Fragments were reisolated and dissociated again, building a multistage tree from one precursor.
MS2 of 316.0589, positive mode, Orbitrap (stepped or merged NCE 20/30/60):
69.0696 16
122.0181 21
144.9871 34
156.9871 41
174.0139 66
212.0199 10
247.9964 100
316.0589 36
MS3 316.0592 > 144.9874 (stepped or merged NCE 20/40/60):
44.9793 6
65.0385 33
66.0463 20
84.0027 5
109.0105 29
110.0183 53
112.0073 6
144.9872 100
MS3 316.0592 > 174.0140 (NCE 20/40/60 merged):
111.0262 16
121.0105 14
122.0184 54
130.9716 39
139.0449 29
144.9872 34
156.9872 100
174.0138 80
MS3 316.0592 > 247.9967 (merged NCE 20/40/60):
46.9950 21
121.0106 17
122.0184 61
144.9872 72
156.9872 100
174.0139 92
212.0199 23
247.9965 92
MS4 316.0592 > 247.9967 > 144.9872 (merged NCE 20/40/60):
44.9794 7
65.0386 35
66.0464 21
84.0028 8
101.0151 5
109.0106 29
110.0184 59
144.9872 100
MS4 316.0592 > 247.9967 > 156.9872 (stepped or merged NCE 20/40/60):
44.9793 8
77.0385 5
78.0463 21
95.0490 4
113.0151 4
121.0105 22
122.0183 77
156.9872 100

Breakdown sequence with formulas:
C14H19ClNOS2+ -(C8H13NOS)-> C6H6ClS+
C14H19ClNOS2+ -(C7H10OS)-> C7H9ClNS+
C14H19ClNOS2+ -(C5H8)-> C9H11ClNOS2+ -(C3H5NOS)-> C6H6ClS+
C14H19ClNOS2+ -(C5H8)-> C9H11ClNOS2+ -(C2H5NOS)-> C7H6ClS+
What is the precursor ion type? [M+H]+. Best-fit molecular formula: C14H18ClNOS2. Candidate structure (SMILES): O=C(CSC1CCCC1)N1CCc2sc(Cl)cc2C1.
